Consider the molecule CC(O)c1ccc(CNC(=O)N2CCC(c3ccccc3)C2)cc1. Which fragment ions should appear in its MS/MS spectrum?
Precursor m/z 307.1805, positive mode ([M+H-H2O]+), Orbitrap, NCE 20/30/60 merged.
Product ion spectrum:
-----
55.0541 [18]
73.0645 [37]
91.0539 [51]
129.0695 [34]
131.0852 [67]
146.0960 [50]
148.1117 [100]
174.0910 [26]
187.1232 [25]
307.1806 [79]
-----
